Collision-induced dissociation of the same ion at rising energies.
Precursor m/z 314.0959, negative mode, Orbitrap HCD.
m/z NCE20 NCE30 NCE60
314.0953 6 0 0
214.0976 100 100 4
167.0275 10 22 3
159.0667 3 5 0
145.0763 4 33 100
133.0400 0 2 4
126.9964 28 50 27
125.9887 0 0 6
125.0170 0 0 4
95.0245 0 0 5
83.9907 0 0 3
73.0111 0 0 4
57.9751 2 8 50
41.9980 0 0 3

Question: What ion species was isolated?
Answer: [M-H]-
Question: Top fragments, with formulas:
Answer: 167.0275 C7H7N2OS-; 126.9964 C4H3N2OS-
Question: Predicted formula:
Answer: C16H17N3O2S
Question: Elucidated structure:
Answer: Cc1cccc(C)c1NC(=O)CC1CSc2nccc(=O)n21
